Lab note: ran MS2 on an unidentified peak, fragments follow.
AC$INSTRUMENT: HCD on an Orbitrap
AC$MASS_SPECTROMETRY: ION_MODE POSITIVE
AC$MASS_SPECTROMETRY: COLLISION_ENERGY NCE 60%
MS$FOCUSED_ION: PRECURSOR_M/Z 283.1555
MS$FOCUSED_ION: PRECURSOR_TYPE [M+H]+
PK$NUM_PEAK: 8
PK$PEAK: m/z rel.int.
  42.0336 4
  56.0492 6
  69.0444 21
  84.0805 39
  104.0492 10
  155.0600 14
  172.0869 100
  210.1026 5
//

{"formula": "C16H18N4O", "groups": "lactam; benzene ring; pyrimidine", "smiles": "O=C1NCCCCC1Nc1ccnc(-c2ccccc2)n1"}
